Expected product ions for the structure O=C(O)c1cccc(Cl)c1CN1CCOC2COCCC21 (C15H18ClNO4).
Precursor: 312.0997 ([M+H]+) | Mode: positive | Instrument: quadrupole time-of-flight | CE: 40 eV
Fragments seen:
strong (>30%): 169.0060
medium (5-30%): 125.0163 194.0379 312.1005
weak (<5%): 77.0392 144.1033 153.0115 212.0481
